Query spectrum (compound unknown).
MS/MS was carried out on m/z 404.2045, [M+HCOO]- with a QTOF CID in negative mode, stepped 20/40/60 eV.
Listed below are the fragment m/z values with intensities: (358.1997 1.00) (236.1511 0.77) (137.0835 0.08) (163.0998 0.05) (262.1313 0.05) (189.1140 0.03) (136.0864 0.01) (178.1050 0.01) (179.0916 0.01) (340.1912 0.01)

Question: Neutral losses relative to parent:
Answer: CH2O2 (formic acid from the adduct) to 358.1997
Question: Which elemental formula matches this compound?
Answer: C17H25N7O2
Question: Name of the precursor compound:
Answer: N-[(3S,4S)-3-{[6-(dimethylamino)pyrimidin-4-yl]amino}oxan-4-yl]-2-(1-methyl-1H-pyrazol-4-yl)acetamide
Question: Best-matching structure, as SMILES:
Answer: CN(C)c1cc(NC2COCCC2NC(=O)Cc2cnn(C)c2)ncn1
